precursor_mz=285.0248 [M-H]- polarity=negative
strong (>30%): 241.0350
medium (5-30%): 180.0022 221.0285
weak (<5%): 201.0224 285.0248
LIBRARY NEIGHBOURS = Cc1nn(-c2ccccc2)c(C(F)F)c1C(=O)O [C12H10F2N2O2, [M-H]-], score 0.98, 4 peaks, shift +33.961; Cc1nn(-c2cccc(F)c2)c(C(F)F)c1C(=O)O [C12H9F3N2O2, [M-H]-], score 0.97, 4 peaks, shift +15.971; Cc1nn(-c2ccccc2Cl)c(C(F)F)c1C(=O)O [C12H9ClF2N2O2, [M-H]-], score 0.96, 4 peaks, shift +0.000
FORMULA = C12H9ClF2N2O2
FRAGMENTS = 241.0350 C11H8ClF2N2-; 221.0285 C11H7ClFN2-
SMILES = Cc1nn(-c2cccc(Cl)c2)c(C(F)F)c1C(=O)O
INSTRUMENT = Bruker timsTOF Pro 2
COLLISION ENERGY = 20 eV
CCS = 161.4
